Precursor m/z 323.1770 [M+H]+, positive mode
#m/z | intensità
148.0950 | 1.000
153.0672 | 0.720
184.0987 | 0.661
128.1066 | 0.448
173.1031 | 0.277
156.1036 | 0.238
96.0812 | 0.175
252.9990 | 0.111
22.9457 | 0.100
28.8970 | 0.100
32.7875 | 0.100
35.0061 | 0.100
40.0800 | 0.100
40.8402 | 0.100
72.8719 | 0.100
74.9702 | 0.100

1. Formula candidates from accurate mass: C19H27ClO2 (-0.7 ppm), C17H23FN2O3 (+1.4 ppm), C12H26N4O4S (+7.0 ppm), C17H23F5 (-7.0 ppm), C13H19FN8O (+9.7 ppm); 28 CHNOPSFCl formulas within 10 ppm
2. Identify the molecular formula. C17H23FN2O3
3. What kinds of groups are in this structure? amide; lactam; methoxy; benzene ring; aryl fluoride
4. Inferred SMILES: COC1CCCCN(CC(=O)NCCc2ccccc2F)C1=O
5. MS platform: Bruker timsTOF Pro 2
6. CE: stepped 20/40/60 eV
7. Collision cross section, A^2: 251.1
